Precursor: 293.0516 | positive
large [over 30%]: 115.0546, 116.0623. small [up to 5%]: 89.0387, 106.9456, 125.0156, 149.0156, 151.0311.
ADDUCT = [M+H]+
CANDIDATE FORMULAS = C14H13ClN2OS (+2.1 ppm), C9H8ClF3N6 (-2.7 ppm), C13H18Cl2OS (-4.2 ppm), C11H11ClF2N2O3 (+5.8 ppm), C9H13N2O7P (-5.9 ppm); 67 CHNOPSFCl formulas within 10 ppm
FORMULA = C14H13ClN2OS
DIAGNOSTIC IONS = 125.0156 = chlorobenzyl
SMILES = Cc1csc(NC(=O)C2(c3ccc(Cl)cc3)CC2)n1
INSTRUMENT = Bruker timsTOF Pro 2
COLLISION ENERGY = 60 eV
CCS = 167.0
